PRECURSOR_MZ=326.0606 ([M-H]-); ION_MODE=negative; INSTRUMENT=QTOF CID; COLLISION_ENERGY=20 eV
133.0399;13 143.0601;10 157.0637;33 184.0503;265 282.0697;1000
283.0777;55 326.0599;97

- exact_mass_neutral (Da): 327.0678
- Formulas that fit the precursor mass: C16H13N3O3S (+0.3 ppm), C14H15FNO5P (+2.1 ppm), C11H20Cl2N3O2P (+2.6 ppm), C13H23Cl2NS2 (+9.1 ppm); 76 CHNOPSFCl formulas within 10 ppm
- what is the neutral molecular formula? C16H13N3O3S
- Precursor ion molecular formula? C16H12N3O3S-
- Enter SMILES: O=C(Cc1cccs1)Nc1ccc(-n2ccc(C(=O)O)n2)cc1
